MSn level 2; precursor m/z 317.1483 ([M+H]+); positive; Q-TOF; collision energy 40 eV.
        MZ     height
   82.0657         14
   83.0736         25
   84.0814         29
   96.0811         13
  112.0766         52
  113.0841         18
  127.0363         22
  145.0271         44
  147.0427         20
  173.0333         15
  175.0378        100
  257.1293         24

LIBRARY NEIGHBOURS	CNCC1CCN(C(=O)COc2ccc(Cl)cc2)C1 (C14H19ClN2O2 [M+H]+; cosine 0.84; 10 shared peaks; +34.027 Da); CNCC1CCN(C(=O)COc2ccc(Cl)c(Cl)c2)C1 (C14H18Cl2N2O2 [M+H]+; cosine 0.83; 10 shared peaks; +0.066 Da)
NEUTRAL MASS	316.1399
CANDIDATE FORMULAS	C12H20F4N2O3 (+0.1 ppm), C15H19F3N2O2 (+3.7 ppm), C14H27ClF2OS (-9.2 ppm); 44 CHNOPSFCl formulas within 10 ppm
FORMULA	C15H19F3N2O2
NAME	1-{3-[(methylamino)methyl]pyrrolidin-1-yl}-2-[3-(trifluoromethyl)phenoxy]ethan-1-one
SMILES	CNCC1CCN(C(=O)COc2cccc(C(F)(F)F)c2)C1
